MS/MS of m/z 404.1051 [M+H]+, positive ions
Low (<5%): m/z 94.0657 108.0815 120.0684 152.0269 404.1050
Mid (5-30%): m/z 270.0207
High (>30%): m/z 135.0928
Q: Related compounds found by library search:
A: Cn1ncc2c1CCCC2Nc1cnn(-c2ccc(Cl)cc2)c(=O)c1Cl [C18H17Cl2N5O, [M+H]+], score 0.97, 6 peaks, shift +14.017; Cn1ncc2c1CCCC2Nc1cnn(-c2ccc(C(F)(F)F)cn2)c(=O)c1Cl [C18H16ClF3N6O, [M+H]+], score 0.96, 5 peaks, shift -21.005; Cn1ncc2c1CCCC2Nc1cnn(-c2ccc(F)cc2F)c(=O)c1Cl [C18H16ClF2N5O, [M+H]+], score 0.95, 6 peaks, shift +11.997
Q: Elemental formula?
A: C19H19Cl2N5O
Q: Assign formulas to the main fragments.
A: 270.0207 C11H10Cl2N3O+
Q: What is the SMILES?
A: C1CCC(Nc2cnn(-c3ccc(C)c(Cl)c3)c(=O)c2Cl)c2cnn(C)c21
Q: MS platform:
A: Bruker timsTOF Pro 2
Q: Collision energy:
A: 20/40/60 eV combined
Q: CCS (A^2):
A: 201.1
